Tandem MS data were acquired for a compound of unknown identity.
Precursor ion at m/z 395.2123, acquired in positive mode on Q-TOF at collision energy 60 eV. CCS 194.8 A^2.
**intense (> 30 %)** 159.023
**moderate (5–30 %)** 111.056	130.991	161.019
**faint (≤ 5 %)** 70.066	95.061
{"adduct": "[M+H]+", "formula": "C19H30N4O3S", "smiles": "CCn1cc(S(=O)(=O)N2CCCC2C(=O)N2CCCC2C2CCCC2)cn1", "name": "4-{[(2S)-2-(2-cyclopentylpyrrolidine-1-carbonyl)pyrrolidin-1-yl]sulfonyl}-1-ethyl-1H-pyrazole"}
